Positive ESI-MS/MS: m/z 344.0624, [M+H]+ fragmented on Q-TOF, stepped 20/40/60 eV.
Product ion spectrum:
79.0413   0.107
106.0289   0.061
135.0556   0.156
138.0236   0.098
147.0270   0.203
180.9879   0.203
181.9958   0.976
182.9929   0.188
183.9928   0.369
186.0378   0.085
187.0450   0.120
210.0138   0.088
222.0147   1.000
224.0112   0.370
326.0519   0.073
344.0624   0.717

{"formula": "C17H14ClN3OS", "name": "N-{[4-(4-chlorophenyl)-5-methyl-1,3-thiazol-2-yl]methyl}pyridine-4-carboxamide", "smiles": "Clc1ccc(-c2nc(CNC(=O)c3ccncc3)sc2C)cc1"}
